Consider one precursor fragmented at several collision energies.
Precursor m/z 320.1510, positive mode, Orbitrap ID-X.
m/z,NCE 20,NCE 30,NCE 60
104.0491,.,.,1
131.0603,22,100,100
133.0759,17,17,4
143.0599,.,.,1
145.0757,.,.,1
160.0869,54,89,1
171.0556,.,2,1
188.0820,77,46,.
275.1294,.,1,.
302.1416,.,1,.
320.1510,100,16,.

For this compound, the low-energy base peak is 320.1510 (C18H18N5O+) and the high-energy base peak is 131.0603 (C8H7N2+).
1. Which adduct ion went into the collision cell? [M+H]+
2. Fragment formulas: 188.0820 C10H10N3O+; 160.0869 C9H10N3+; 133.0759 C8H9N2+; 131.0603 C8H7N2+
3. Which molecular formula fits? C18H17N5O
4. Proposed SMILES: Cc1nc2ccccc2n1Cc1nc2ccccc2n1CC(N)=O
